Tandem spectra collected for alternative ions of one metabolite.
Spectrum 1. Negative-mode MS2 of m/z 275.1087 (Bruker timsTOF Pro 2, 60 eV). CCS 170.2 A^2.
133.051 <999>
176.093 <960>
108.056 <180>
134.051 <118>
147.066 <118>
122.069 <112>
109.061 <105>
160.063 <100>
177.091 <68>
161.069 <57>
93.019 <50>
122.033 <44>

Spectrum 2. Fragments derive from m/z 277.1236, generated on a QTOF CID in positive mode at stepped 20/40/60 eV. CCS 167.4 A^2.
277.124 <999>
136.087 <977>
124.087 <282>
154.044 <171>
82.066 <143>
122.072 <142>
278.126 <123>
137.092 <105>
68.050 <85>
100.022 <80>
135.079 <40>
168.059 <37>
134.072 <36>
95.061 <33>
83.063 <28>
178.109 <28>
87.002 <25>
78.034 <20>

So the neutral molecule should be 276.1160 from 275.1087 as [M-H]-; 276.1163 from 277.1236 as [M+H]+.
- Which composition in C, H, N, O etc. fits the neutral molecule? C12H16N6S
- Assign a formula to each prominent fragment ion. from the [M-H]- precursor, 133.051 C6H5N4-, 108.056 C5H6N3-
- Structure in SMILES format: Cn1c(CNc2nc(C3CC3)ns2)nnc1C1CC1
- Known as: 3-cyclopropyl-N-[(5-cyclopropyl-4-methyl-4H-1,2,4-triazol-3-yl)methyl]-1,2,4-thiadiazol-5-amine
